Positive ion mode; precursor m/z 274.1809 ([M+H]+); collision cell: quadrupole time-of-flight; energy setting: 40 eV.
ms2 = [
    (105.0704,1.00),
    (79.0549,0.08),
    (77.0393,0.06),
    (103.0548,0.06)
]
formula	C17H23NO2
fragments	105.0704 C8H9+, 103.0548 C8H7+, 79.0549 C6H7+, 77.0393 C6H5+
smiles	O=C(O)C1CC2CCCCC2N1Cc1cccc(C)c1
